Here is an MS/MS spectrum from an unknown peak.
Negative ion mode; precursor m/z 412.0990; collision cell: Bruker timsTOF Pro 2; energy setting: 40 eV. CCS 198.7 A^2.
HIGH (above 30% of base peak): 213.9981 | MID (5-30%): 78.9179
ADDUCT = [M+HCOO]-
NEUTRAL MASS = 367.1008
PRECURSOR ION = C16H23BrN5O3-
DIAGNOSTIC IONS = 78.9179 = bromide
FORMULA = C15H22BrN5O
SMILES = N(C(=O)NC1CC2CCC(C1)N2)c1cc(N(C)C)c(Br)cn1
